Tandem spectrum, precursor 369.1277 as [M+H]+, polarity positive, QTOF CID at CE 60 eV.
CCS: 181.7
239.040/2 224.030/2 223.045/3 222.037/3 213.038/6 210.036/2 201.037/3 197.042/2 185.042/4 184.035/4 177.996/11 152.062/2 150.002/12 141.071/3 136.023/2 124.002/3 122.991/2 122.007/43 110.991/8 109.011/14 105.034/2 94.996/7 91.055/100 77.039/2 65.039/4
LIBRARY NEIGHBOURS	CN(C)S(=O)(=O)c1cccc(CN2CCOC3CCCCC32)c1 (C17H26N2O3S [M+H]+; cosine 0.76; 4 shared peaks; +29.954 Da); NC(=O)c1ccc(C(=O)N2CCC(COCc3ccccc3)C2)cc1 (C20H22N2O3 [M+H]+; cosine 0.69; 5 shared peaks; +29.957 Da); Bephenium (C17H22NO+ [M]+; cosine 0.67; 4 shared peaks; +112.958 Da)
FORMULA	C20H20N2O3S
FRAGMENTS	150.002 C7H4NOS+, 122.007 C6H4NS+, 91.055 C7H7+
GROUPS	amide, benzene ring, thiophene
SMILES	O=C(NC1CCCC1OCc1ccccc1)c1ncoc1-c1cccs1
